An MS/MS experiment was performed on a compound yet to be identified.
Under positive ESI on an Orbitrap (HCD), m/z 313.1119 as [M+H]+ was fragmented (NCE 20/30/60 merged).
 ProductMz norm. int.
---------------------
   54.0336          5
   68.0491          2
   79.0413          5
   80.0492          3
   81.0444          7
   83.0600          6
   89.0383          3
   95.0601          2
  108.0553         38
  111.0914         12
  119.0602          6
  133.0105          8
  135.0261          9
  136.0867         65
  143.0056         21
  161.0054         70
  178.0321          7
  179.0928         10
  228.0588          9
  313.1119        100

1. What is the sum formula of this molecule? C16H16N4OS
2. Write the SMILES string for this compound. CCn1ncc(C=NNC(=O)c2csc3ccccc23)c1C
